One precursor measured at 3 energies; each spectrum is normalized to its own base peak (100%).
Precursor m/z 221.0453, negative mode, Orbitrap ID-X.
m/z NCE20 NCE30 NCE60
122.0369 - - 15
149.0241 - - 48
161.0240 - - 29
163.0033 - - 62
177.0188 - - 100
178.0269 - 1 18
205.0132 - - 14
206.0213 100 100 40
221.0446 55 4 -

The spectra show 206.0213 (C10H6O5-) as the strongest signal at low energy, with 177.0188 (C9H5O4-) taking its place at high energy.
1. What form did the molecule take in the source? [M-H]-
2. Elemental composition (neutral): C11H10O5
3. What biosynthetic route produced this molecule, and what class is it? Shikimates and Phenylpropanoids / Coumarins / Isocoumarins
4. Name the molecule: Reticulol
5. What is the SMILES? c1(=O)oc(C)cc2cc(O)c(OC)c(O)c12
6. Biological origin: Streptomyces mobaraensis
